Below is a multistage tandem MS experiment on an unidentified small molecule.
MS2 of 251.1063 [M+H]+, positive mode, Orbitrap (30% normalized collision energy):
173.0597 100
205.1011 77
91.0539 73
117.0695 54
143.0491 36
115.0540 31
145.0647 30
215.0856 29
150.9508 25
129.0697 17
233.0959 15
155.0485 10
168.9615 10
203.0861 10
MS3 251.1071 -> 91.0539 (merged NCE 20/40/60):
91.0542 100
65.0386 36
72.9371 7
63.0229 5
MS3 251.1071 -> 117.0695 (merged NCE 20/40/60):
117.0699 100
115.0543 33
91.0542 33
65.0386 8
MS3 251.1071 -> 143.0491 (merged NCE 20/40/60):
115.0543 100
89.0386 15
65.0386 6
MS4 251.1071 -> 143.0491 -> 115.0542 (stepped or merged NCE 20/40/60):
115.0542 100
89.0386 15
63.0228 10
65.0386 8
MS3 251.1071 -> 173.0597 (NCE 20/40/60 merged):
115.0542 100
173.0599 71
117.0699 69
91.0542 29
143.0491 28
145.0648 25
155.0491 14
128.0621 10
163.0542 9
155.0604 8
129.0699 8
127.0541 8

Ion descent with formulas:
C17H15O2+ -(C10H8O2)-> C7H7+
C17H15O2+ -(C8H6O2)-> C9H9+
C17H15O2+ -(C7H8O)-> C10H7O+ -(CO)-> C9H7+
C17H15O2+ -(C6H6)-> C11H9O2+
1. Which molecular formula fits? C17H14O2
2. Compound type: Dihydrofurans / Furanones
3. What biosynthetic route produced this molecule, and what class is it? Shikimates and Phenylpropanoids > Diazotetronic acids and derivatives
4. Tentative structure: c1ccccc1CC1=C(c2ccccc2)COC1=O
5. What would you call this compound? Ralfuranone L
6. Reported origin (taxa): Ralstonia solanacearum
